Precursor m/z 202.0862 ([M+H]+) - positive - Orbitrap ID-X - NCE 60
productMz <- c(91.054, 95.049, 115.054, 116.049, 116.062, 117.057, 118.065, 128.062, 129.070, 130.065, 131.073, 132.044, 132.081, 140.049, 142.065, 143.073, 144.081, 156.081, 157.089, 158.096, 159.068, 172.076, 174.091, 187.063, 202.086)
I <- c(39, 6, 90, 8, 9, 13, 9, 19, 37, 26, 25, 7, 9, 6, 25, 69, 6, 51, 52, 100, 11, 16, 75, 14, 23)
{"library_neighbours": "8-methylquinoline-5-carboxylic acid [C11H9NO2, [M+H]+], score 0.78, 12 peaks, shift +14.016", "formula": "C12H11NO2", "smiles": "Cc1c(C)nc2ccccc2c1C(=O)O"}
